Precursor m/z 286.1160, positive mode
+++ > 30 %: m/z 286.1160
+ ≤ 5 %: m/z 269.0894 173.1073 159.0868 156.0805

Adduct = [M+H]+
Formula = C13H14F3N3O
Fragments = 269.0894 C13H12F3N2O+; 173.1073 C11H13N2+
Rdbe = 7
Smiles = Nc1cc2c(cc1N)C1CC2CN(C(=O)C(F)(F)F)C1
Instrument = Orbitrap ID-X
Collision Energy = NCE 15%
